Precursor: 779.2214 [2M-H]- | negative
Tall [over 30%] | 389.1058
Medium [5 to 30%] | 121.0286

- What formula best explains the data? C20H20ClFN2O3
- Can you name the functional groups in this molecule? phenol, urea, benzene ring, aryl fluoride, aryl chloride
- SMILES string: C1c2ccc(O)cc2OCCN1C(=O)NCC1(c2ccc(F)cc2Cl)CC1
- Instrument: Bruker timsTOF Pro 2
- Energy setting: 40 eV
- Collision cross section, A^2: 258.7
